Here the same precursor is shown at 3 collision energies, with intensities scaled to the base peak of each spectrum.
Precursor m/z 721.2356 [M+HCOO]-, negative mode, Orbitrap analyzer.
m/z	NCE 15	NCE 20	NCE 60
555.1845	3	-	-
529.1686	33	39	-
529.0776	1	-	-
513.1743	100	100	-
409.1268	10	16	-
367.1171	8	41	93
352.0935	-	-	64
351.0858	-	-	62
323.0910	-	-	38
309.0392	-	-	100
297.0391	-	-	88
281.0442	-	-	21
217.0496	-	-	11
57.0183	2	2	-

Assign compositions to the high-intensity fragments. 513.1743 C27H29O10-; 367.1171 C21H19O6-; 352.0935 C20H16O6-; 351.0858 C20H15O6-
So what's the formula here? C33H40O15
NP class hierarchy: Shikimates and Phenylpropanoids / Flavonoids
What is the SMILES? COc1ccc(-c2oc3c(CC=C(C)C)c(OC4OC(CO)C(O)C(O)C4O)cc(O)c3c(=O)c2OC2OC(C)C(O)C(O)C2O)cc1
What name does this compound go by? Icariin
Biological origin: Epimedium sempervirens, Epimedium grandiflorum, among others
